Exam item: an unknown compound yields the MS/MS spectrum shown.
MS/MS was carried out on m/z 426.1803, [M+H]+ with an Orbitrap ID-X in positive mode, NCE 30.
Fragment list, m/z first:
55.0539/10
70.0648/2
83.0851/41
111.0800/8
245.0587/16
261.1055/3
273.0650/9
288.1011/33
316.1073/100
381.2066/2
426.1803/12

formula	C21H24ClN7O
smiles	O=C(CC1CCCC1)N1CCN(c2ncnc3c2nnn3-c2ccc(Cl)cc2)CC1
